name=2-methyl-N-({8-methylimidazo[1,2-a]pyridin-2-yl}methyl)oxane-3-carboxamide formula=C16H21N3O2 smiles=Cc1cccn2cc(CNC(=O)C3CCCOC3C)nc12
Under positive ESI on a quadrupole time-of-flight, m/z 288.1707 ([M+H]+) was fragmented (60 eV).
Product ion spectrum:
91.055/3%[C7H7+] 92.050/39%[C6H6N+] 117.058/2% 118.066/4% 119.061/100%[C7H7N2+] 145.077/99%[C9H9N2+]
CCS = 168.4
